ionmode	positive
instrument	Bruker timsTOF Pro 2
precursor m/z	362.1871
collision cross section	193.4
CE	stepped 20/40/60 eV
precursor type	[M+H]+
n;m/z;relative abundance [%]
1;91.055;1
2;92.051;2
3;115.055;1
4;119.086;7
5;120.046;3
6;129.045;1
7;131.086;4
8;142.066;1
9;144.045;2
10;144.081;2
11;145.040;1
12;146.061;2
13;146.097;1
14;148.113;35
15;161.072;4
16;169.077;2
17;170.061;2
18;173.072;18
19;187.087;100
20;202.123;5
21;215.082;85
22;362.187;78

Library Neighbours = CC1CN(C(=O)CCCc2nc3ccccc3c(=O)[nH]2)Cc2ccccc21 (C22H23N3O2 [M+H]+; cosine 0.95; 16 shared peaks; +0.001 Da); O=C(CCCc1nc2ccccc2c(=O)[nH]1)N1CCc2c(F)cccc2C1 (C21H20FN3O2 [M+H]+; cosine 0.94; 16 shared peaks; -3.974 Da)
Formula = C22H23N3O2
Fragments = 215.082 C12H11N2O2+; 202.123 C13H16NO+; 187.087 C11H11N2O+; 173.072 C10H9N2O+; 161.072 C9H9N2O+; 148.113 C10H14N+; 131.086 C10H11+; 119.086 C9H11+
Smiles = Cc1cccc2c1CCN(C(=O)CCCc1nc3ccccc3c(=O)[nH]1)C2
